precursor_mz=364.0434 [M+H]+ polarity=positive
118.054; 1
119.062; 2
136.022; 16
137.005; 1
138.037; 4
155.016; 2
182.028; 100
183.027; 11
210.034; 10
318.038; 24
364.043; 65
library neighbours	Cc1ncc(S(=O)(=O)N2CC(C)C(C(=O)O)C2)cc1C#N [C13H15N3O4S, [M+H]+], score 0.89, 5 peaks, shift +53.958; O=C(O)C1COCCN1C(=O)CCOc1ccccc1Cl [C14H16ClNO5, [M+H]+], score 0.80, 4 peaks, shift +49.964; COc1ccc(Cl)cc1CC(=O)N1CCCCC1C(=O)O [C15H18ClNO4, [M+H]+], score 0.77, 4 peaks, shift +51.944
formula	C15H13N3O4S2
fragments	318.038 C14H12N3O2S2+; 182.028 C8H8NO2S+; 136.022 C7H6NS+
neutral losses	CH2O2 (formic acid (or H2O + CO)) to 318.038
groups	carboxylic acid; nitrile; sulfonamide; pyridine; thiophene
smiles	Cc1ncc(S(=O)(=O)N2CCc3sccc3C2C(=O)O)cc1C#N
name	5-[(5-cyano-6-methylpyridin-3-yl)sulfonyl]-4H,5H,6H,7H-thieno[3,2-c]pyridine-4-carboxylic acid
instrument	Bruker timsTOF Pro 2
collision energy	20 eV
ccs	184.3
